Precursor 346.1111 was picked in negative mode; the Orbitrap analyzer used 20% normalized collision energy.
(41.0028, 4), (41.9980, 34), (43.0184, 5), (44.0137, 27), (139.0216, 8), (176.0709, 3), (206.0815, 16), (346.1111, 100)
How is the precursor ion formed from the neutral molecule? [M-H]-. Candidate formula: C18H21NO4S. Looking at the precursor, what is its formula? C18H20NO4S-. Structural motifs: amide, alcohol, methoxy, benzene ring, thiophene. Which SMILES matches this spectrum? COc1ccc(C(CCO)NC(=O)c2cc3c(s2)CCOC3)cc1.
